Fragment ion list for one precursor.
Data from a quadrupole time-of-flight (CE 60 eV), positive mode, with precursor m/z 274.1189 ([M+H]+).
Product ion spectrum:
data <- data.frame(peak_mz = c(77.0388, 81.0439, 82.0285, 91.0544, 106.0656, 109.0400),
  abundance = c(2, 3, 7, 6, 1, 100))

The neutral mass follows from [M+H]+ as 274.1189 - 1.0073 = 273.1116 Da.
Note: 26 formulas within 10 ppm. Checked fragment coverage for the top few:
C14H15N3O3 +1.0 ppm, 100%
C11H16FN3O4 -3.2 ppm, 100%
C12H12FN7 -8.0 ppm, 100%
No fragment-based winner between C14H15N3O3 and C12H12FN7; C14H15N3O3 is assigned (+1.0 ppm, RDBE 9).
Going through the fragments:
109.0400 C5H5N2O+, loss of C9H11NO2
91.0544 C7H7+, loss of C7H9N3O3; benzyl/tropylium
81.0439 C4H5N2+, loss of C10H11NO3
Give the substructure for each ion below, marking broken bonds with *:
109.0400 *C(=O)c1cnn(C)c1
91.0544 *Cc1ccc(*)cc1
81.0439 *c1cnn(C)c1
The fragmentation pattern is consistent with Cn1cc(C(=O)Nc2ccc(CCC(=O)O)cc2)cn1, formula C14H15N3O3.
